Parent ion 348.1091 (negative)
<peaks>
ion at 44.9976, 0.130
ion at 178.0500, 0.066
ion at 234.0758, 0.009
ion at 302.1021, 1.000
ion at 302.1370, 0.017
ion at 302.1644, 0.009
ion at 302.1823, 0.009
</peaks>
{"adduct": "[M+HCOO]-", "candidate_formulas": "C8H19ClFN5O4 (-0.2 ppm), C16H17NO5 (+0.7 ppm), C17H21NS2 (-2.1 ppm), C11H20F3NO3S (-2.3 ppm), C9H20ClF2N5S (+4.3 ppm); 18 CHNOPSFCl formulas within 5 ppm", "formula": "C16H17NO5", "fragments": "302.1021 C16H16NO5-; 44.9976 CHO2-", "rdbe": "9", "smiles": "c1cc(C(=O)OC)ccc1C(=O)NCCC(O)c1ccco1", "instrument": "Orbitrap ID-X", "collision_energy": "NCE 15%"}
